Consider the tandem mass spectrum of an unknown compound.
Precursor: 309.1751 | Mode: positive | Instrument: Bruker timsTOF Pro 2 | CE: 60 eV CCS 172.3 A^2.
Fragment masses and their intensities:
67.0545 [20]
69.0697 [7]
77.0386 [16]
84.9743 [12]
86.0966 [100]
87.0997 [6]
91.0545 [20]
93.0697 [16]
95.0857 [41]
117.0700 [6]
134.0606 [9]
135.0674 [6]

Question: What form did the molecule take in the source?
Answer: [M+H]+
Question: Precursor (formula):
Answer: C15H25N4OS+
Question: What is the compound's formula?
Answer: C15H24N4OS
Question: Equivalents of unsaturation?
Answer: 6
Question: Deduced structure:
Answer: N1(C2(CNC(=O)c3cnns3)CCCCC2)CCCCC1
